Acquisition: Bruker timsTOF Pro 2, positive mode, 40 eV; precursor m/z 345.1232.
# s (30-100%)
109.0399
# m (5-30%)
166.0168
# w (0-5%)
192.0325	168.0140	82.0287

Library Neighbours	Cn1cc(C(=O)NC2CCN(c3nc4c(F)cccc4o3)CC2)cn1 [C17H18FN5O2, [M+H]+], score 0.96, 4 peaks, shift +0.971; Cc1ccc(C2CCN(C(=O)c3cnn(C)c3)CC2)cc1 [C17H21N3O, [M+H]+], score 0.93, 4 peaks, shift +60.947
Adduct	[M+H]+
Formula	C16H17ClN6O
Fragments	166.0168 C7H5ClN3+; 109.0399 C5H5N2O+
Smiles	Cn1cc(C(=O)NC2CCN(c3ncc(C#N)cc3Cl)CC2)cn1
